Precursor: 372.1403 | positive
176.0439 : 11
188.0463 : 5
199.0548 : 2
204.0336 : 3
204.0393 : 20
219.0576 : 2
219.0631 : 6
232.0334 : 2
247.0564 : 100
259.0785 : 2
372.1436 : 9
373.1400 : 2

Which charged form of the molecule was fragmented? [M+H-CH3OH]+
What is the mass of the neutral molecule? 403.1595
Assigned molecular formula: C22H23F2NO4
Fragment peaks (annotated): 247.0564 C14H9F2O2+, 204.0393 C12H6F2O+, 176.0439 C11H6F2+
Connectivity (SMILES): c1(F)cc(OC)ccc1-c1ccc(C(=O)N(CC(C)C(=O)OC)C2CC2)c(F)c1
MS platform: Bruker timsTOF Pro 2
Energy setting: stepped 20/40/60 eV
CCS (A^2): 187.2
